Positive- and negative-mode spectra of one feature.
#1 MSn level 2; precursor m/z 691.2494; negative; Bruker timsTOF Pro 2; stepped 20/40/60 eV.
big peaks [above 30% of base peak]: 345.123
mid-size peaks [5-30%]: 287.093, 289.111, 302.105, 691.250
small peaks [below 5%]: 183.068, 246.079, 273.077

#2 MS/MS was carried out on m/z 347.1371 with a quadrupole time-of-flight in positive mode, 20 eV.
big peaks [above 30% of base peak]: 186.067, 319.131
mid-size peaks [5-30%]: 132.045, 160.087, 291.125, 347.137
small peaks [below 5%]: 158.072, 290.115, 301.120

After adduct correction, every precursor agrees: 346.1283 from 691.2494 as [2M-H]-; 346.1298 from 347.1371 as [M+H]+.
What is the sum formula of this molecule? C17H14N8O. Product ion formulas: from the [M+H]+ precursor, 186.067 C10H8N3O+; 160.087 C9H10N3+. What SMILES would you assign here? Cc1nc(-c2cccc(C(=O)Nc3cccc(-c4nnn[nH]4)c3)c2)n[nH]1.
